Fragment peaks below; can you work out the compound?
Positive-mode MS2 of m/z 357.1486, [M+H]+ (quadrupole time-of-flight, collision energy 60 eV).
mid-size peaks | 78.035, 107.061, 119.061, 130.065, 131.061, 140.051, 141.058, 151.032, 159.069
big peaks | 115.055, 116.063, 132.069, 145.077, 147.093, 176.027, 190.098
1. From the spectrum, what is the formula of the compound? C19H21ClN4O
2. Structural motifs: aniline nitrogen, urea, benzene ring, pyridine, pyrrolidine, aryl chloride
3. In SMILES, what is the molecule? O=C(NC1CCN(c2ccccn2)C1)N1CCc2c(Cl)cccc2C1
